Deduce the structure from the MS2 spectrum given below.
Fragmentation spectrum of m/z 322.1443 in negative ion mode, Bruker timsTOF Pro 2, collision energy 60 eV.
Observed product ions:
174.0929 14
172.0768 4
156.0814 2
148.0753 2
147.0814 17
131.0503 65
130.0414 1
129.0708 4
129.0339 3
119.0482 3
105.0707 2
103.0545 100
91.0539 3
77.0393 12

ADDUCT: [M-H]-
FORMULA: C20H21NO3
SMILES: O=C(CCc1ccccc1C(=O)O)NC1CC(c2ccccc2)C1
